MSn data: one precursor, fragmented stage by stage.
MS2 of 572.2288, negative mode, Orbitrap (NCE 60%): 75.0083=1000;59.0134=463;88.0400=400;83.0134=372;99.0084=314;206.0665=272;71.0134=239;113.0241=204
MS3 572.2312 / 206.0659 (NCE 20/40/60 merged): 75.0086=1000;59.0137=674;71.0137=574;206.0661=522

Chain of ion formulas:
C21H38N3O15-, minus C14H26N2O9 gives C7H12NO6-
Adduct: [M+HCOO]-
Formula: C20H37N3O13
Name: hygromycin b
Smiles: O1C(C(N)CO)C(O)C(O)C(O)C12OC1C(OC3C(O)C(N)CC(NC)C3O)OC(CO)C(O)C1O2
Reported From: Streptomyces hygroscopicus
